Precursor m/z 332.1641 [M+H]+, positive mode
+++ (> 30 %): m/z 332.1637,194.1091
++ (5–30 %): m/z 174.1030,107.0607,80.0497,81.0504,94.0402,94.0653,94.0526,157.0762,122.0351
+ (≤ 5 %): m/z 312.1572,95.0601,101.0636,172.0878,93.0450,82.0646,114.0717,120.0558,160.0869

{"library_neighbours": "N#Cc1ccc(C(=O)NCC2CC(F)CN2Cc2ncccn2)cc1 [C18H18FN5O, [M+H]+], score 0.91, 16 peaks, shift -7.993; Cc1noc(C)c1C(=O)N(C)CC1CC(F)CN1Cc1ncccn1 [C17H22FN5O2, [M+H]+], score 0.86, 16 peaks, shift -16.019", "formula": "C15H18FN7O", "precursor_ion": "C15H19FN7O+", "smiles": "Nc1nccnc1C(=O)NCC1CC(F)CN1Cc1ncccn1", "instrument": "Bruker timsTOF Pro 2", "collision_energy": "20/40/60 eV combined", "ccs": "172.5"}
